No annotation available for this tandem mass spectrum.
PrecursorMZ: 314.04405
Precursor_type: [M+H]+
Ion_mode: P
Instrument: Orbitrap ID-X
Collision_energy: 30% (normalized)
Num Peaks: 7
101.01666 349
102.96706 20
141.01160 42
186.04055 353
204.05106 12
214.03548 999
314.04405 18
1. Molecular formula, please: C12H15N3OS3
2. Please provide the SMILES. CC(C)(C)c1csc(SCC(=O)Nc2nccs2)n1
